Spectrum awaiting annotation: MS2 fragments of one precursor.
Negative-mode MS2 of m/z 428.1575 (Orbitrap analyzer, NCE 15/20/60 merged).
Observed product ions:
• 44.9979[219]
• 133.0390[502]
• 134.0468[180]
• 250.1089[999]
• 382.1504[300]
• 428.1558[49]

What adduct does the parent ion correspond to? [M+HCOO]-
Report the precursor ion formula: C20H22N5O6-
Dominant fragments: 382.1504 C19H20N5O4-, 134.0468 C5H4N5-, 133.0390 C5H3N5-
Determine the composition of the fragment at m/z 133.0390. C5H3N5-
Any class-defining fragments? 134.0468 = deprotonated adenine
Anyone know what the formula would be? C19H21N5O4
Unsaturation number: 12
Assigned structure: c1cccc2c1CCC2Nc1ncnc2c1ncn2C1OC(CO)C(O)C1O
